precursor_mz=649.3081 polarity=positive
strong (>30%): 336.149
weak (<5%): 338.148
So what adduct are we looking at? [2M+Na]+. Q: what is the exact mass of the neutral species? 313.1590. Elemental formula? C18H20FN3O. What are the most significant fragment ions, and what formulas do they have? 336.149 C18H20FN3NaO+. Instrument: Bruker timsTOF Pro 2. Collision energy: 60 eV. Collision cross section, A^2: 239.0.
